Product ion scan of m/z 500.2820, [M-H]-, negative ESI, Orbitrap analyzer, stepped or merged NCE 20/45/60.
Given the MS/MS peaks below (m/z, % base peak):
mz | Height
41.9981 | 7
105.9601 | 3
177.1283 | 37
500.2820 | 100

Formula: C29H43NO4S
Groups: amide, sulfonamide, benzene ring
Smiles: CC(C)c1cc(C(C)C)cc(C(C)C)c1CC(=O)NS(=O)(=O)Oc1c(C(C)C)cccc1C(C)C
Name: Avasimibe
